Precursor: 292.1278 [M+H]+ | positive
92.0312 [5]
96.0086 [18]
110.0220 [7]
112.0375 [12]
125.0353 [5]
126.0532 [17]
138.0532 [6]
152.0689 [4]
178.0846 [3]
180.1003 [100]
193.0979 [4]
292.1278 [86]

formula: C12H16F3N3O2
smiles: O=C(NCC1CCN(CC(F)(F)F)CC1)c1ccon1
name: N-{[1-(2,2,2-trifluoroethyl)piperidin-4-yl]methyl}-1,2-oxazole-3-carboxamide
instrument: Bruker timsTOF Pro 2
collision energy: stepped 20/40/60 eV
ccs: 157.1
